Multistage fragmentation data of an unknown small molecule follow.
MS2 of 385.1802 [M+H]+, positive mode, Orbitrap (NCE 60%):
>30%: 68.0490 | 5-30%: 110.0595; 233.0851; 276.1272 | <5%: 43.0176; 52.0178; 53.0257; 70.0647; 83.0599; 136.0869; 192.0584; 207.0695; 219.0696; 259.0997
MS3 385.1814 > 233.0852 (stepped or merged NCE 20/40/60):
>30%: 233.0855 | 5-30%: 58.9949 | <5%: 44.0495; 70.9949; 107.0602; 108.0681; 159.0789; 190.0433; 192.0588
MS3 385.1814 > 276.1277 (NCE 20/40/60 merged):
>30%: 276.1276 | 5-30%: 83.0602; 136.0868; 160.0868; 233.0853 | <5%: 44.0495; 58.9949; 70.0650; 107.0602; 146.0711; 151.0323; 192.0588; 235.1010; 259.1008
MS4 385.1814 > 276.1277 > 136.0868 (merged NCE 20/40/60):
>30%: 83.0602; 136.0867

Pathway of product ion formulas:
C19H25N6OS+ -(C8H12N2O)-> C11H13N4S+
C19H25N6OS+ -(C6H7NO)-> C13H18N5S+ -(C6H8N2S)-> C7H10N3+
Write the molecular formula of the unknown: C19H24N6OS
Structure, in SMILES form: Cc1nc(C)c(-c2ccc(N3CCN(Cc4c(C)noc4C)CC3)nn2)s1
